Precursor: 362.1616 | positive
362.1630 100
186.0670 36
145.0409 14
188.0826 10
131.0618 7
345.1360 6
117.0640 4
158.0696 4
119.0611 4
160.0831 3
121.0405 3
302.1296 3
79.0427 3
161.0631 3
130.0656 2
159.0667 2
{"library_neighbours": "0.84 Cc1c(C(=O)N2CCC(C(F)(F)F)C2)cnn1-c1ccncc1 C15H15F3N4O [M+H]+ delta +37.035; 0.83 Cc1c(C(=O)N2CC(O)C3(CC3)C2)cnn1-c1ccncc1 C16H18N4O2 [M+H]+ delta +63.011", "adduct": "[M+H]+", "formula": "C20H19N5O2", "fragments": "345.1360 C20H17N4O2+, 302.1296 C19H16N3O+, 188.0826 C10H10N3O+, 186.0670 C10H8N3O+, 145.0409 C8H5N2O+, 131.0618 C8H7N2+, 121.0405 C6H5N2O+, 119.0611 C7H7N2+", "neutral_losses": "H3N (ammonia) to 345.1360", "smiles": "c1cc(-n2ncc(C(=O)N3CCc4c(cccc4C(N)=O)C3)c2C)ccn1", "instrument": "Bruker timsTOF Pro 2", "collision_energy": "stepped 20/40/60 eV", "ccs": "195.2"}
